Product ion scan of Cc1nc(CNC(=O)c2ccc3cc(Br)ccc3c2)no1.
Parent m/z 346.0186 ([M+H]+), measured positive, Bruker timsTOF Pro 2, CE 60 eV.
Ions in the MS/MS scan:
Peak m/z,relative abundance,Annotation
126.0469,100.0,C10H6+
204.9654,25.7,C10H6Br+
232.9673,6.7,
Ion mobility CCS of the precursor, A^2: 173.5
